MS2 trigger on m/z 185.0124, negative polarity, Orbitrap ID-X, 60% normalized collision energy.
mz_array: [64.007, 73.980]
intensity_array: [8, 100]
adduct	[M-H]-
formula	C7H7ClN2O2
groups	carboxylic acid, pyrazole, aryl chloride
smiles	O=C(O)c1n[nH]c(C2CC2)c1Cl
